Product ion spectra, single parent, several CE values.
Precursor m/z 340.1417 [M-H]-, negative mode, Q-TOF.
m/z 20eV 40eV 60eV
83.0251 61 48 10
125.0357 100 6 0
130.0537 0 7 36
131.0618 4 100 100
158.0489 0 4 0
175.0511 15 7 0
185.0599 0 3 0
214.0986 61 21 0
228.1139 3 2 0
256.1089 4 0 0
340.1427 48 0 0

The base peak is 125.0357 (C5H5N2O2-) when the collision energy is low and 131.0618 (C8H7N2-) when it is high.
Question: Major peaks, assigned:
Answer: 214.0986 C12H12N3O-, 175.0511 C9H7N2O2-, 131.0618 C8H7N2-, 130.0537 C8H6N2-, 125.0357 C5H5N2O2-, 83.0251 C3H3N2O-
Question: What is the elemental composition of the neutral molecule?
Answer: C17H19N5O3
Question: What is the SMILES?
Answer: Cc1cc(C(=O)N2CC(C)OC(c3nnc(C)o3)C2)c2n[nH]cc2c1
